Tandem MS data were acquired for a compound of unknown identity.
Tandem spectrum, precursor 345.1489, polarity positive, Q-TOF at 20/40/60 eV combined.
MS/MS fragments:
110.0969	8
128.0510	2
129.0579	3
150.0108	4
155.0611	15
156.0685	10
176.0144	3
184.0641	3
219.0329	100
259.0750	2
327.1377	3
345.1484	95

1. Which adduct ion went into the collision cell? [M+H]+
2. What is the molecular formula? C18H21ClN4O
3. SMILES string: Cc1cc(C(=O)N2CCCC3CNCC32)nn1-c1cccc(Cl)c1
